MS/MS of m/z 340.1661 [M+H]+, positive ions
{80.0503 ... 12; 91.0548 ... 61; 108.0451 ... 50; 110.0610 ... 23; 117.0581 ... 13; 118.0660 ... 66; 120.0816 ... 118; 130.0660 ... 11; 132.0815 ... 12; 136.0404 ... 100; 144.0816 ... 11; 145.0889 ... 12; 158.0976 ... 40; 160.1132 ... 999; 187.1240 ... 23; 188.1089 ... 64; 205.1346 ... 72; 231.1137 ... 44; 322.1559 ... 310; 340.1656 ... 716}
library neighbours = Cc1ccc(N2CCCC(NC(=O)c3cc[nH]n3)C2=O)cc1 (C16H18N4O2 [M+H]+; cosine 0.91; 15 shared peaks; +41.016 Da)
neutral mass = 339.1583
formula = C19H21N3O3
fragments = 322.1559 C19H20N3O2+, 205.1346 C12H17N2O+, 160.1132 C11H14N+, 136.0404 C7H6NO2+, 120.0816 C8H10N+
smiles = Cc1ccc(N2CCCC(NC(=O)c3conc3C3CC3)C2=O)cc1
instrument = Bruker timsTOF Pro 2
collision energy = 20/40/60 eV combined
ccs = 183.0
